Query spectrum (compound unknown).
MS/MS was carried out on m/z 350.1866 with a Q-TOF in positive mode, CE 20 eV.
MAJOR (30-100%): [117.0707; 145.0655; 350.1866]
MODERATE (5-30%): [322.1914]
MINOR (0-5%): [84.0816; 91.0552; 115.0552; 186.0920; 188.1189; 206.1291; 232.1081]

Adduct [M+H]+ -> M = 350.1866 - 1.0073 = 349.1793 Da
Only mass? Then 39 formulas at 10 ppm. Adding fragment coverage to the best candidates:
C21H23N3O2 +0.8 ppm, 100%
C18H24FN3O3 -2.4 ppm, 100%
C14H20FN9O +5.3 ppm, 100%
Result: C21H23N3O2 (+0.8 ppm, RDBE 12). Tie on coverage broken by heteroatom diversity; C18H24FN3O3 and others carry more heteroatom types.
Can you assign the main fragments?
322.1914 C20H24N3O+, loss of carbon monoxide (CO)
145.0655 C10H9O+, loss of C11H15N3O
117.0707 C9H9+, loss of C12H15N3O2
115.0552 C9H7+, loss of C12H17N3O2
Compound: N-[1-(1-phenylcyclopropanecarbonyl)piperidin-4-yl]pyridine-3-carboxamide. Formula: C21H23N3O2. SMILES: C1CC1(C(=O)N1CCC(NC(=O)c2cccnc2)CC1)c1ccccc1.
